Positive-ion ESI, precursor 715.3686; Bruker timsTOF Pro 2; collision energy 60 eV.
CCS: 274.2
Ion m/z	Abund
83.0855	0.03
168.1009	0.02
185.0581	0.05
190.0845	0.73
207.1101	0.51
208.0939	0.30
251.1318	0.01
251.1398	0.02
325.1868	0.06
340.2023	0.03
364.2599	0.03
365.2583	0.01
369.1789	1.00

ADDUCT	[2M+Na]+
FORMULA	C19H26N2O4
FRAGMENTS	369.1789 C19H26N2NaO4+; 208.0939 C9H15NNaO3+; 207.1101 C9H16N2NaO2+; 190.0845 C9H13NNaO2+; 185.0581 C10H10NaO2+
SMILES	Cc1ccc(C(NC(=O)CN2CCCCCCC2=O)C(=O)O)cc1C
